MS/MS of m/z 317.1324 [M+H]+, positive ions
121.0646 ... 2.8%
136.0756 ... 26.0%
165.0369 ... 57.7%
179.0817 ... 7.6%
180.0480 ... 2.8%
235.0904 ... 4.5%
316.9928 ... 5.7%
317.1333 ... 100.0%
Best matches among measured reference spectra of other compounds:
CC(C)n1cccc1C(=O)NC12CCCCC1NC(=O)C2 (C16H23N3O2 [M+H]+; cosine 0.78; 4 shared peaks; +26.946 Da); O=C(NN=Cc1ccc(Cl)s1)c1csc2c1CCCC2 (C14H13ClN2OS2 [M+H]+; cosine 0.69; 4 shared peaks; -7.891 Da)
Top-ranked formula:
C17H20N2O2S
Peak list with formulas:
179.0817 C9H11N2O2+; 165.0369 C9H9OS+; 136.0756 C8H10NO+
The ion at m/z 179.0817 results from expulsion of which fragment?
C8H10S
Proposed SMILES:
CCC(=NNC(=O)c1csc2c1CCCC2)c1ccc(C)o1
Instrument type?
Orbitrap ID-X
Collision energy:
NCE 20
